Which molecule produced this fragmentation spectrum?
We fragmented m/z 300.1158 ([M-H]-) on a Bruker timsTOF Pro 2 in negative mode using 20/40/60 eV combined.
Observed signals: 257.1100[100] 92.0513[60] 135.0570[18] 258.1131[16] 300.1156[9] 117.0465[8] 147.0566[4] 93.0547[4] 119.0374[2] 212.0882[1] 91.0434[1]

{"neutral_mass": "301.1227", "fragments": "257.1100 C15H14FN2O-; 147.0566 C8H7N2O-", "formula": "C16H16FN3O2", "smiles": "N(C(N)=O)c1ccc(C(=O)NCCc2ccc(F)cc2)cc1"}
